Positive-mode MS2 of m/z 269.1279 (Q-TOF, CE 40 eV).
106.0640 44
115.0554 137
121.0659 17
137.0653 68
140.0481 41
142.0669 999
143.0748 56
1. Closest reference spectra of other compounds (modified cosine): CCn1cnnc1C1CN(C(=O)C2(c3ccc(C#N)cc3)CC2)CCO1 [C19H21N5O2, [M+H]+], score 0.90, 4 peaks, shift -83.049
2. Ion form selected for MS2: [M+H-NH3]+
3. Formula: C16H19N3O2
4. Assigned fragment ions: 143.0748 C10H9N+; 142.0669 C10H8N+
5. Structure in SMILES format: CCCC(NC(=O)c1nccc2c(C)cccc12)C(N)=O
